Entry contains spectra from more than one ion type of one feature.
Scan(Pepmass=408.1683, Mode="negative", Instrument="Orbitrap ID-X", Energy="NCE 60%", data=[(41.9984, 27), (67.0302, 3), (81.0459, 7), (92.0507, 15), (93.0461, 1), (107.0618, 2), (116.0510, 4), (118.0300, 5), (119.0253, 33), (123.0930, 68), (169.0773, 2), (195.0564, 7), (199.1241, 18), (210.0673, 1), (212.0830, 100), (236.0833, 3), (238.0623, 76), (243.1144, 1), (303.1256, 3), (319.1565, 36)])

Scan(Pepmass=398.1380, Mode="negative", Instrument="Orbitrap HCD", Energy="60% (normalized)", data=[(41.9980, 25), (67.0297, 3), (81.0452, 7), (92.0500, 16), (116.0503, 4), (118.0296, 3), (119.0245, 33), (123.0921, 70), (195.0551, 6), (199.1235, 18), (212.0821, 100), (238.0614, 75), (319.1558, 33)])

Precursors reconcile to 363.1701 from 408.1683 as [M+HCOO]-; 363.1686 from 398.1380 as [M+Cl]-.
What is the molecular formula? C20H21N5O2. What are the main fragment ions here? from the [M+Cl]- precursor, 238.0614 C13H8N3O2-, 212.0821 C12H10N3O-, 123.0921 C7H11N2-, 119.0245 C6H3N2O-, 41.9980 CNO-. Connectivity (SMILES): CC(C)(C)c1cc(C(=O)Nc2cccc(C(=O)Nc3ccncc3)c2)n[nH]1.
